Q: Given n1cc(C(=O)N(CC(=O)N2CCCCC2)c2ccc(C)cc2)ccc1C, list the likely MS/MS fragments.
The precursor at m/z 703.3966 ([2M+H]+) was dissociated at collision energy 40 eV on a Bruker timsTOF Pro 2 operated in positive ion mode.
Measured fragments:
(120.0449,14%) [C7H6NO+], (137.1080,10%), (196.1339,3%), (239.1185,24%) [C15H15N2O+], (267.1133,100%) [C16H15N2O2+], (352.2020,74%) [C21H26N3O2+]
Collision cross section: 270.2
